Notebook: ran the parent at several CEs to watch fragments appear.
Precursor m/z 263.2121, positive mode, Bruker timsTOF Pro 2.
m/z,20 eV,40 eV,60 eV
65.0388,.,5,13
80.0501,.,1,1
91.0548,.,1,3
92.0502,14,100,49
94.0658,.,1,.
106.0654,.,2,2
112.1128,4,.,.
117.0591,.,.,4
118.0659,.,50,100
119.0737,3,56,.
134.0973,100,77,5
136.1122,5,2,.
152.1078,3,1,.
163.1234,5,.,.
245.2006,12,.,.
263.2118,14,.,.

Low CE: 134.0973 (C9H12N+) most intense. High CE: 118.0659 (C8H8N+) most intense.
Question: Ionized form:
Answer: [M+H]+
Question: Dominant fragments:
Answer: 245.2006 C16H25N2+; 134.0973 C9H12N+; 119.0737 C8H9N+; 118.0659 C8H8N+; 92.0502 C6H6N+; 65.0388 C5H5+
Question: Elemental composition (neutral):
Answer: C16H26N2O
Question: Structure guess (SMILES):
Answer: CCCC(NCC1(O)CCCC1C)c1cccnc1
